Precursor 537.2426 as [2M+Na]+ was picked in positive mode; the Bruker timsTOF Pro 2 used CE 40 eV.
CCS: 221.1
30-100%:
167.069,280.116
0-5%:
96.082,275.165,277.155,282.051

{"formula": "C12H19NO5", "groups": "carboxylic acid; amide; morpholine", "smiles": "CC(OCC1CC1)C(=O)N1CCOCC1C(=O)O"}
